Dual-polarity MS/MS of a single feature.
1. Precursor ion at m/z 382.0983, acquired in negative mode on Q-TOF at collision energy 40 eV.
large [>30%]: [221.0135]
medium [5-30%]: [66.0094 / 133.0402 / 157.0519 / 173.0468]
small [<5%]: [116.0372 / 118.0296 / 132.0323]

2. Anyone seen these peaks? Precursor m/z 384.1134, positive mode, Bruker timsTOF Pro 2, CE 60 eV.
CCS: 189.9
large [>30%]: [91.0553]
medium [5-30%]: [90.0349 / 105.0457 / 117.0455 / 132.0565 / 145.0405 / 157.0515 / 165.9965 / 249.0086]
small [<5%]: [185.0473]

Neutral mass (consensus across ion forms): 383.1056 from 382.0983 as [M-H]-, 383.1061 from 384.1134 as [M+H]+
What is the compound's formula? C18H17N5O3S. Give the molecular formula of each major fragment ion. from the [M-H]- precursor, 221.0135 C8H5N4O2S-; 157.0519 C8H5N4-; 66.0094 C2N3-. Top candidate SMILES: CC(CNC(=O)c1nc2n(n1)-c1ccccc1S(=O)(=O)N2)c1ccccc1.
